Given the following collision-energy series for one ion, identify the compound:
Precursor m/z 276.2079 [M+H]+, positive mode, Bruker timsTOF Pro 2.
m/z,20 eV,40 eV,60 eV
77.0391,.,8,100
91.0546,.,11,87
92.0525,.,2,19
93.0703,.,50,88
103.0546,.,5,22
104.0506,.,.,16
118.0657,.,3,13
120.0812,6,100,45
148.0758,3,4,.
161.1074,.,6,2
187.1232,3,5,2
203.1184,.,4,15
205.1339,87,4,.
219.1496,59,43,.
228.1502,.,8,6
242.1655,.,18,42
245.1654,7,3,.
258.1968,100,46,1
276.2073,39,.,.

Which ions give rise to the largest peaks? 258.1968 C16H24N3+; 242.1655 C15H20N3+; 219.1496 C13H19N2O+; 205.1339 C12H17N2O+; 203.1184 C12H15N2O+; 120.0812 C8H10N+; 118.0657 C8H8N+; 104.0506 C7H6N+
Elemental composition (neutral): C16H25N3O
Please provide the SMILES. CC(C)c1cccc(C(=O)N2CC(C)N(C)C(C)C2)n1
